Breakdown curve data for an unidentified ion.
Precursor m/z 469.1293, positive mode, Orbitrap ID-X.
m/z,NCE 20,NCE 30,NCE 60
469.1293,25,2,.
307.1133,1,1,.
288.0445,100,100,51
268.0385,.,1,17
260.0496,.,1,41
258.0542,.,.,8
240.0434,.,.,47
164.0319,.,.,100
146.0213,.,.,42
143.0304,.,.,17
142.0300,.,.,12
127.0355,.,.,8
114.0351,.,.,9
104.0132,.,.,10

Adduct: [M+H]+
Fragments: 268.0385 C13H6F4NO+, 240.0434 C12H6F4N+, 164.0319 C6H5F3NO+, 146.0213 C6H3F3N+, 143.0304 C7H5F2O+
Formula: C21H17F5N4O3
Name: Lp-PLA2-IN-1
Smiles: c1(Oc2ccc(C(F)(F)F)nc2)c(F)cc(COc2cc3n(c(=O)n2)CCCN3C)cc1F
